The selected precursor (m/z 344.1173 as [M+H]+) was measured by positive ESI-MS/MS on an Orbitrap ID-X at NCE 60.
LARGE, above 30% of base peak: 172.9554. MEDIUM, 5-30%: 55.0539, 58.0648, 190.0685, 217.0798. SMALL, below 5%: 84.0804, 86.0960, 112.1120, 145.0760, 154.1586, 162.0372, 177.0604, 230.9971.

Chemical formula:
C17H23Cl2NO2
What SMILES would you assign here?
CC(CN1C(C)CCCC1C)OC(=O)c1ccc(Cl)cc1Cl
